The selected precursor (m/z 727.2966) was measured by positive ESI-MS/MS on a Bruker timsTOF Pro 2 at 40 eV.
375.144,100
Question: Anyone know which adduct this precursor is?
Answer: [2M+Na]+
Question: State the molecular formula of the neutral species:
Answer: C19H20N4O3
